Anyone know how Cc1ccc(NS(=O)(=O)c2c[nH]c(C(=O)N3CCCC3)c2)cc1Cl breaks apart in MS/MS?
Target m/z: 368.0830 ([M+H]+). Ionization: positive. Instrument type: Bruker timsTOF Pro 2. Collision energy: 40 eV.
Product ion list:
66.0338, 5 / 70.0640, 30 / 98.0588, 17 / 118.0655, 6 / 140.0261, 16 / 140.0296, 7 / 141.0332, 12 / 142.0413, 5 / 163.0859, 5 / 164.0949, 100 / 179.0906, 15 / 180.0842, 11 / 227.0517, 11.
Collision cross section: 184.6
